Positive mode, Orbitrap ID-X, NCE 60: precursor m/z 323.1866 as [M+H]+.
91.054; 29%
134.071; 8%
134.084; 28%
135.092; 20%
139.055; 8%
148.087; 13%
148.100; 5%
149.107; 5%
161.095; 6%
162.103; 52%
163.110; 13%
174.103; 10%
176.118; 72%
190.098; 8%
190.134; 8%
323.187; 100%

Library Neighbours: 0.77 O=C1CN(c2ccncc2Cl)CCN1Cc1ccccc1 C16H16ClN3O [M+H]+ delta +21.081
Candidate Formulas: C19H22N4O (-0.1 ppm), C15H27FO6 (+0.5 ppm), C11H24ClFN8 (-1.0 ppm), C18H26O5 (+4.0 ppm); 13 CHNOPSFCl formulas within 5 ppm
Formula: C19H22N4O
Fragments: 176.118 C10H14N3+, 174.103 C10H12N3+, 163.110 C9H13N3+, 162.103 C9H12N3+, 148.087 C8H10N3+, 135.092 C8H11N2+, 134.084 C8H10N2+, 91.054 C7H7+
Groups: lactam; benzene ring; piperazine; pyrimidine
Smiles: O=C1CN(c2ncnc3c2CCCC3)CCN1Cc1ccccc1
Name: 1-Benzyl-4-(5,6,7,8-tetrahydroquinazolin-4-yl)piperazin-2-one
